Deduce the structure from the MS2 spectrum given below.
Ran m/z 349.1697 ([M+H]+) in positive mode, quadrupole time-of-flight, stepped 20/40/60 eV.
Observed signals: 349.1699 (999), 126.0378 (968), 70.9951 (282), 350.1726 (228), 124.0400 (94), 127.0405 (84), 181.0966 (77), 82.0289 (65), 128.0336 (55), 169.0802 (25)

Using [M+H]+, the arithmetic 349.1697 - 1.0073 gives 348.1624 Da for M.
Accurate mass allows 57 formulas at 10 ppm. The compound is C17H24N4O2S (+1.2 ppm, 8 rings plus double bonds).
Here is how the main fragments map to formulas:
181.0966 C9H13N2O2+, loss of C8H12N2S
126.0378 C6H8NS+, loss of C11H17N3O2
124.0400 C6H6NO2+, loss of C11H19N3S
82.0289 C4H4NO+, loss of C13H21N3OS
Annotated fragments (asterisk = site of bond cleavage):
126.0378 *Cc1csc(CC)n1
124.0400 *C(=O)c1c(C)noc1C
The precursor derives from 1-(3,5-dimethyl-1,2-oxazole-4-carbonyl)-4-[(2-ethyl-1,3-thiazol-4-yl)methyl]-1,4-diazepane (C17H24N4O2S), SMILES C(C)c1nc(CN2CCCN(C(=O)c3c(C)noc3C)CC2)cs1.
